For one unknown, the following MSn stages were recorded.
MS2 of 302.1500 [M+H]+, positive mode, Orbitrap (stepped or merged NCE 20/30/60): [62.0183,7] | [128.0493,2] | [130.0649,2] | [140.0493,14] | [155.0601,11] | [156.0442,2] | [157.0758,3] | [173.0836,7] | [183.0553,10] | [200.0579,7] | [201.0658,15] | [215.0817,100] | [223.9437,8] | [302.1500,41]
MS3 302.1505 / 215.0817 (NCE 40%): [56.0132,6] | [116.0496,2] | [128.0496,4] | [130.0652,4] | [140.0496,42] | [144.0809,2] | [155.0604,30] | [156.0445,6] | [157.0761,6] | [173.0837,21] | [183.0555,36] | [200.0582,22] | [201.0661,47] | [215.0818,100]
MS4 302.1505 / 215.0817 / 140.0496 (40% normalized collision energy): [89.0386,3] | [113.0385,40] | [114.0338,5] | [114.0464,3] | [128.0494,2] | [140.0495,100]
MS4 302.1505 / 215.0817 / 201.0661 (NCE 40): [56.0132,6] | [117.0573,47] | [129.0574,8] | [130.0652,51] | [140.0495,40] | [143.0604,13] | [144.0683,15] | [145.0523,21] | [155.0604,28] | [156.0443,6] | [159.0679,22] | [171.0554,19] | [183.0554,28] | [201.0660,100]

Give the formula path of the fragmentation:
C16H20N3O3+, minus C4H9NO gives C12H11N2O2+, minus C2H5NO2 gives C10H6N+
C16H20N3O3+, minus C4H9NO gives C12H11N2O2+, minus CH2 gives C11H9N2O2+
{"formula": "C16H19N3O3", "smiles": "c12ccccc1nc(OC)cc2CNC(=O)N1CCOCC1"}
